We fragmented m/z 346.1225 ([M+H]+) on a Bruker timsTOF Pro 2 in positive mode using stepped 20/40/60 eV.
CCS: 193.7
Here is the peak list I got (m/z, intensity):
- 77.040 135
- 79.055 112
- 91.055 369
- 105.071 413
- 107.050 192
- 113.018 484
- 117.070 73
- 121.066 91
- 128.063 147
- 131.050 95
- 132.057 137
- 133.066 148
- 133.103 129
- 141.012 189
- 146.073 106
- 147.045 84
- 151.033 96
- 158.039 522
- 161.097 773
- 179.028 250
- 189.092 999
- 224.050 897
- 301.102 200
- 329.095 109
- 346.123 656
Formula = C17H19N3O3S
Smiles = CC1CC1c1ccc(C2CC2C(=O)Nc2nc(CC(N)=O)cs2)o1
Name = N-[4-(carbamoylmethyl)-1,3-thiazol-2-yl]-2-[5-(2-methylcyclopropyl)furan-2-yl]cyclopropane-1-carboxamide
